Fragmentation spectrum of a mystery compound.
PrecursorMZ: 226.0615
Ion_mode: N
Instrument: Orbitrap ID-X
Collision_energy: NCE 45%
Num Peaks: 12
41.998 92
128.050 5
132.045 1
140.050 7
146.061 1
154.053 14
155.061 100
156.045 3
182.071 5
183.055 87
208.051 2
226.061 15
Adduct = [M-H]-
Formula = C12H9N3O2
Rdbe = 10
Smiles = O=c1[nH]c(O)c(C=C2C=Nc3ccccc32)[nH]1
